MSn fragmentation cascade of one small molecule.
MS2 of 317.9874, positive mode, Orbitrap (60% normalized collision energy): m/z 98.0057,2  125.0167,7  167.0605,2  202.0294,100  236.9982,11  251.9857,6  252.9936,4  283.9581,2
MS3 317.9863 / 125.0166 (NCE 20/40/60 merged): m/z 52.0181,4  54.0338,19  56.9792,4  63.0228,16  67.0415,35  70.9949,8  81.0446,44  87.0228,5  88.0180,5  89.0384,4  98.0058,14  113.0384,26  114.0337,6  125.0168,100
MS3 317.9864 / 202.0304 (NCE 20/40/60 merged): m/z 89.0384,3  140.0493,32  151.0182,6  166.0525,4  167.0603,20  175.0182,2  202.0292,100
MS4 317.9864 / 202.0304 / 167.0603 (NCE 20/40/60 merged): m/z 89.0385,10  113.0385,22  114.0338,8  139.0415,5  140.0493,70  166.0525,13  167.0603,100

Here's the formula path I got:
C11H10Cl2N3O2S+, minus ClH3NO2S gives C11H7ClN2+, minus Cl gives C11H7N2+
Determine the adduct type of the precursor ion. [M+H]+. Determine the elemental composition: C11H9Cl2N3O2S. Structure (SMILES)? NS(=O)(=O)c1cnccc1Nc1ccc(Cl)c(Cl)c1.
